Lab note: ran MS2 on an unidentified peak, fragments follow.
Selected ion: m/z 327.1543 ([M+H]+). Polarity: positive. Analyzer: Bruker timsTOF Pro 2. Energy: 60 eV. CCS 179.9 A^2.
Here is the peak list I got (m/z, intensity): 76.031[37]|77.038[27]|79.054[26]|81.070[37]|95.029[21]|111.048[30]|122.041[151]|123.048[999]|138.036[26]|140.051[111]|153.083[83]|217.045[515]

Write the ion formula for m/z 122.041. C7H5FN+. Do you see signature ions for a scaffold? 77.038 = phenyl. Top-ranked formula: C16H23FN2O2S. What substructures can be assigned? aniline nitrogen, sulfonamide, benzene ring, piperidine, aryl fluoride. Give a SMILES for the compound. CNS(=O)(=O)c1ccc(N2CCC3CCCCC3C2)c(F)c1. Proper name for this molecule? 4-(decahydroisoquinolin-2-yl)-3-fluoro-N-methylbenzene-1-sulfonamide.
